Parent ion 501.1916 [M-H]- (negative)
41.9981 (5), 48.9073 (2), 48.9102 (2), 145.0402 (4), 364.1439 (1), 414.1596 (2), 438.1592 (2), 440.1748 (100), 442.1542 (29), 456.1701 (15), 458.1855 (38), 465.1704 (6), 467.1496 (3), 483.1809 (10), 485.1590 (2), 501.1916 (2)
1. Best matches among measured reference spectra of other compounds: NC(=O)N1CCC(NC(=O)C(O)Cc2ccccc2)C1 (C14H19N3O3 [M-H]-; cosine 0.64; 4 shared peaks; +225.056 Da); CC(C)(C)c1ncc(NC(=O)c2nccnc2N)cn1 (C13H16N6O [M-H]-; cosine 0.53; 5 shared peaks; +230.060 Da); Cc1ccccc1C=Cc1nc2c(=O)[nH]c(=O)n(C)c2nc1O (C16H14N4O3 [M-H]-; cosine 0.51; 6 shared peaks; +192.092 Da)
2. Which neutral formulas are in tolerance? C21H32FN4O7P (-0.8 ppm), C24H31FN6OS2 (+0.8 ppm), C17H29F3N6O8 (-2.0 ppm), C31H26N4O3 (-3.2 ppm), C19H37F2N4O3PS2 (-4.8 ppm); 173 CHNOPSFCl formulas within 5 ppm
3. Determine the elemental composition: C31H26N4O3
4. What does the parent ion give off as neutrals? CHNO (isocyanic acid) to 458.1855
5. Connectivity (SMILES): c1(=O)c2ccccc2ncn1-c1cccc(-c2ccc(C(N)=O)c3[nH]c4cc(C(C)(C)O)ccc4c23)c1C
6. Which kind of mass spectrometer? Orbitrap ID-X
7. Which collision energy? 60% (normalized)
